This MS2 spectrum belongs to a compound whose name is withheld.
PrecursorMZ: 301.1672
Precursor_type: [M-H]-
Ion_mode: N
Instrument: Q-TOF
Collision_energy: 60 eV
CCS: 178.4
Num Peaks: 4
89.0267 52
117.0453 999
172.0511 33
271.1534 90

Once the [M-H]- adduct is accounted for, M = 301.1672 + 1.0073 = 302.1745 Da.
Only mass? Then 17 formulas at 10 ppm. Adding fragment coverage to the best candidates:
C16H22N4O2 +0.7 ppm, 100%
C9H22N10S -1.6 ppm, 90%
C9H19FN10O +5.8 ppm, 97%
C14H21F3N4 +8.8 ppm, 92%
C12H18N10 +9.6 ppm, 92%
Tie-break: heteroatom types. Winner C16H22N4O2 (+0.7 ppm, RDBE 8); runner-up C9H19FN10O needs more element kinds.
Peak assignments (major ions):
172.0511 C9H6N3O-, loss of C7H15NO
117.0453 C7H5N2-, loss of C9H16N2O2
Cleaved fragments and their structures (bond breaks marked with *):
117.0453 *c1nc2c(*)cccc2[nH]1
Formula C16H22N4O2 - structure NC1CCCCC1CNC(=O)c1cccc2[nH]c(CO)nc12.
